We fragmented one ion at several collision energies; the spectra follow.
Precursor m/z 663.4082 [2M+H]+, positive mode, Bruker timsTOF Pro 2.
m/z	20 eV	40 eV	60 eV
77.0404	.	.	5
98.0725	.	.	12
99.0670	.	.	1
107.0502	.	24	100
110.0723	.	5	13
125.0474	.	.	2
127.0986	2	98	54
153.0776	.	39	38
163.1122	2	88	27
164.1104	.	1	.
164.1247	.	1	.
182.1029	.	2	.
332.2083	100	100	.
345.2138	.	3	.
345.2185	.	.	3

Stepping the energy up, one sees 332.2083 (C17H26N5O2+) lose its lead to 107.0502 (C7H7O+).
Question: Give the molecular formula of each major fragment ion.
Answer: 332.2083 C17H26N5O2+, 163.1122 C11H15O+, 153.0776 C6H9N4O+, 127.0986 C5H11N4+, 110.0723 C5H8N3+, 107.0502 C7H7O+, 98.0725 C4H8N3+
Question: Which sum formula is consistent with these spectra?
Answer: C17H25N5O2
Question: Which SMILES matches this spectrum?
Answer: CCn1cnnc1CNC(=O)NCc1ccc(OCC(C)C)cc1
